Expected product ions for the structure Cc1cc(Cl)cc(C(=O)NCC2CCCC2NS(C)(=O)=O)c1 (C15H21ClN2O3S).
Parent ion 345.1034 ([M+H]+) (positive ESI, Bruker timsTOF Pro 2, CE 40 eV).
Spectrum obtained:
Mass	I(rel)	Ion
153.011	100.0	C8H6ClO+
125.016	30.2	C7H6Cl+
170.038	2.3	C8H9ClNO+
CCS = 180.1
